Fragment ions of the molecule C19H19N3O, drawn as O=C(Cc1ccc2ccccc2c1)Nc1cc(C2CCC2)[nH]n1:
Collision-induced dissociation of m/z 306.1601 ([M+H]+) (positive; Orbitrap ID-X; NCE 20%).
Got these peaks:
> 138.102(17) "C7H12N3+"
> 141.070(45) "C11H9+"
> 278.129(3) "C17H16N3O+"
> 288.150(19) "C19H18N3+"
> 306.160(100) "C19H20N3O+"
